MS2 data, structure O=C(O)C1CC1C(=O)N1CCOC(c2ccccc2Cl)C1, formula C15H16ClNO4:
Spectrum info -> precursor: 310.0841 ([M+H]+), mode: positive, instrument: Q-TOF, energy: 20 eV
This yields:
310.0844   78 C15H17ClNO4+, 292.0747   20 C15H15ClNO3+, 264.0795   3 C14H15ClNO2+, 198.0685   100 C10H13ClNO+, 180.0580   15 C10H11ClN+, 157.0505   68 C7H9O4+, 138.0565   7 C7H8NO2+, 113.0237   15 C5H5O3+
CCS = 169.5
